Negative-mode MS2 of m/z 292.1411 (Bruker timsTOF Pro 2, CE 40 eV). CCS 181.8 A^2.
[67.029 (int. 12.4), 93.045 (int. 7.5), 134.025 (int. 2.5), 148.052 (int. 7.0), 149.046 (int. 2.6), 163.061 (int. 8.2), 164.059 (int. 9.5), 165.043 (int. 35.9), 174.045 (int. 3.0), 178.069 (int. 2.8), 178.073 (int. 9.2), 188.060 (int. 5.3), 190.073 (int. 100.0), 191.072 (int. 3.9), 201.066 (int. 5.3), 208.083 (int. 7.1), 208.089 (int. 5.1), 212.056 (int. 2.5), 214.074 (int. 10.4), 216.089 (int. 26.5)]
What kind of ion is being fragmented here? [M-H]-
Neutral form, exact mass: 293.1488
Formulas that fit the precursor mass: C13H19N5O3 (-1.4 ppm), C8H20ClN9O (+1.5 ppm), C9H23N7S2 (+9.3 ppm), C11H16FN9 (-9.9 ppm); 14 CHNOPSFCl formulas within 10 ppm
Which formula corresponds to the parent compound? C13H19N5O3
Identify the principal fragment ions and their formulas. 216.089 C10H10N5O-, 214.074 C10H8N5O-, 208.083 C8H10N5O2-, 190.073 C8H8N5O-, 188.060 C8H6N5O-, 178.073 C7H8N5O-, 164.059 C6H6N5O-, 163.061 C7H7N4O-
What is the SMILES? COCCC1COCCN1c1nc2c(cnn2C)c(=O)[nH]1
Q: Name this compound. 6-[3-(2-methoxyethyl)morpholin-4-yl]-1-methyl-1H,4H,5H-pyrazolo[3,4-d]pyrimidin-4-one
